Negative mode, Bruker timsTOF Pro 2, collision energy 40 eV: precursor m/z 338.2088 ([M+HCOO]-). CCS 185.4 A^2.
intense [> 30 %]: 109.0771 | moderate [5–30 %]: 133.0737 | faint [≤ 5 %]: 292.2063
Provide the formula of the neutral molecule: C16H27N3O2
Number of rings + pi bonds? 5
SMILES: n1ccn(CCC(=O)NC2(COC)CCCC2)c1C(C)C
Putative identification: N-[1-(methoxymethyl)cyclopentyl]-3-[2-(propan-2-yl)-1H-imidazol-1-yl]propanamide
